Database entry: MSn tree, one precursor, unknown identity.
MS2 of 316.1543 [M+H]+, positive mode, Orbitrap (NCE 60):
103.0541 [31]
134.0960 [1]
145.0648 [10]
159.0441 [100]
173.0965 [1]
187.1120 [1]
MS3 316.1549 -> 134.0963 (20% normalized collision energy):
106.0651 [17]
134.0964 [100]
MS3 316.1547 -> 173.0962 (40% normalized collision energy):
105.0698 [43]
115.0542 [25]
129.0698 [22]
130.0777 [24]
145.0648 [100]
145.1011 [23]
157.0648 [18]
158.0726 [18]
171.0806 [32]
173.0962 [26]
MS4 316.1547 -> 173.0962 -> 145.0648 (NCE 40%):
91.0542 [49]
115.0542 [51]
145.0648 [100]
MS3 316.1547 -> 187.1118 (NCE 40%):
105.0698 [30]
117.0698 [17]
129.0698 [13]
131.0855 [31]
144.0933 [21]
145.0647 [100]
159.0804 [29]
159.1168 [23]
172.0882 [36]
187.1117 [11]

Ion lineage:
C18H22NO4+ -(C9H10O4)-> C9H12N+
FORMULA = C18H21NO4
SMILES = O1C2COCC2N(C(=O)c2cc3c(C)cccc3o2)CC1(C)C
NAME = rac-(4aR,7aS)-2,2-dimethyl-4-(4-methyl-1-benzofuran-2-carbonyl)-hexahydro-2H-furo[3,4-b][1,4]oxazine
